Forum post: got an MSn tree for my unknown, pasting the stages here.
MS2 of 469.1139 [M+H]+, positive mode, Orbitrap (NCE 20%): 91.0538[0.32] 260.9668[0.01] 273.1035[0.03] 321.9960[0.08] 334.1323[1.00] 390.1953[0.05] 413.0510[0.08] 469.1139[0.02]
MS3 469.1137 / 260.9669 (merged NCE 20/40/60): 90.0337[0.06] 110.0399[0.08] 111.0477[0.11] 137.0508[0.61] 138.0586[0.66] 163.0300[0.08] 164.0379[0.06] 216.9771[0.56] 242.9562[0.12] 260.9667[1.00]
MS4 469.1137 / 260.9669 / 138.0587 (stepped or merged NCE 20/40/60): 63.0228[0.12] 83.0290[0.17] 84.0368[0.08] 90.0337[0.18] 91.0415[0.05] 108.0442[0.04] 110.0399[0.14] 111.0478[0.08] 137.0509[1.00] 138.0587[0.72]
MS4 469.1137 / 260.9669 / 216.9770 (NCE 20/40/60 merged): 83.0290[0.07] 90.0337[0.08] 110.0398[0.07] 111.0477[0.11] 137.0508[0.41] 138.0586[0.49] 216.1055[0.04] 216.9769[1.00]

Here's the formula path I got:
C21H27BrFN2O4+, minus C13H20O2 gives C8H7BrFN2O2+, minus CO2 gives C7H7BrFN2+
What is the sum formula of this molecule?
C21H26BrFN2O4
Write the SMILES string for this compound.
CC(C)(C)OC(=O)Nc1cc(Br)c(NCC(O)COCc2ccccc2)cc1F
